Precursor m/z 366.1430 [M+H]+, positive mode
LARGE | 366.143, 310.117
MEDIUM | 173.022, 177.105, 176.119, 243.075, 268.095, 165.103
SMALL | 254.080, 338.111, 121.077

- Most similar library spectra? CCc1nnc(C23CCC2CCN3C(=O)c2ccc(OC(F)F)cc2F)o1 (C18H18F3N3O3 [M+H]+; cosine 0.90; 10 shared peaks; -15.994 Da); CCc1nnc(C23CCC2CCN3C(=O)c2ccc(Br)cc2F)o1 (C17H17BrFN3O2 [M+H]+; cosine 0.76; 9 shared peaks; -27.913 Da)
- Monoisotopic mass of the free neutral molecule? 365.1351
- Which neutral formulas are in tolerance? C18H18F3N3O2 (+1.7 ppm), C17H23ClF3NO2 (-3.3 ppm), C10H22F3N5O4S (+3.5 ppm); 88 CHNOPSFCl formulas within 10 ppm
- Elemental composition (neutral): C18H18F3N3O2
- Looking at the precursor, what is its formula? C18H19F3N3O2+
- Loss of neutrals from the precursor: C2H4 (ethylene) to 338.111
- What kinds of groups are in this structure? amide; benzene ring; pyrrolidine; trifluoromethyl
- Structure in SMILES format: CCc1nnc(C23CCC2CCN3C(=O)c2cccc(C(F)(F)F)c2)o1
- Instrument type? Bruker timsTOF Pro 2
- Which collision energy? 20 eV
- Collision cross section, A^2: 185.1
